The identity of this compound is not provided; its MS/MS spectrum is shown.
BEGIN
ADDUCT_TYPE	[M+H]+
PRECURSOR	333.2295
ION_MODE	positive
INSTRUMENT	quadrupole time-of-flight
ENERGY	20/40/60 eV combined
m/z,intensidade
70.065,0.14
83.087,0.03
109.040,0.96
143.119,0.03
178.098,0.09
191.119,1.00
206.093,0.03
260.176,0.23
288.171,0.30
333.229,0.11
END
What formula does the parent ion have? C18H29N4O2+
What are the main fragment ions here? 288.171 C16H22N3O2+; 260.176 C15H22N3O+; 191.119 C11H15N2O+; 178.098 C9H12N3O+; 143.119 C7H15N2O+; 109.040 C5H5N2O+; 70.065 C4H8N+
Loss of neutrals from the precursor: C2H7N (dimethylamine or ethylamine) to 288.171
What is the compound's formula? C18H28N4O2
rdbe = 7
Translate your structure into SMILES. Cc1c(C(=O)N2CCCC2C(=O)N(C)C)cnn1C1CCCCC1
So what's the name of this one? 1-(1-cyclohexyl-5-methyl-1H-pyrazole-4-carbonyl)-N,N-dimethylpyrrolidine-2-carboxamide
